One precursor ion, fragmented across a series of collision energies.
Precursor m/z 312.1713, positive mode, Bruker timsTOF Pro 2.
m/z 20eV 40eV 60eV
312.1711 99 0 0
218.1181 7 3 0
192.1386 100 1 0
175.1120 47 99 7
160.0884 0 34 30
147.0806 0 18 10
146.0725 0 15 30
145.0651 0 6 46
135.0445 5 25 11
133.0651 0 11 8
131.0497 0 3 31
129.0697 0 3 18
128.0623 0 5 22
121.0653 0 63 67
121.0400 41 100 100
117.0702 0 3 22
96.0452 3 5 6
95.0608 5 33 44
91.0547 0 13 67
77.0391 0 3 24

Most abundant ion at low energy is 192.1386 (C12H18NO+); at high energy it is 121.0400 (C6H5N2O+).
What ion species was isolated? [M+H]+
Which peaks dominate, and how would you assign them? 192.1386 C12H18NO+, 175.1120 C12H15O+, 160.0884 C9H10N3+, 147.0806 C10H11O+, 146.0725 C8H8N3+, 145.0651 C10H9O+, 133.0651 C9H9O+, 131.0497 C9H7O+
Which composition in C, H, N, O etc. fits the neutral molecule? C18H21N3O2
What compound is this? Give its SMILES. c1cc(NC(=O)N2CC(C)CC2c2cccc(OC)c2)ccn1
